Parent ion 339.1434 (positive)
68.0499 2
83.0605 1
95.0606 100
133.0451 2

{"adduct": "[M+H]+", "neutral_mass": "338.1354", "formula": "C16H17F3N4O", "fragments": "95.0606 C5H7N2+", "smiles": "Cn1cc(CN2CCNC(=O)C2c2ccccc2C(F)(F)F)cn1", "instrument": "Bruker timsTOF Pro 2", "collision_energy": "60 eV", "ccs": "171.5"}
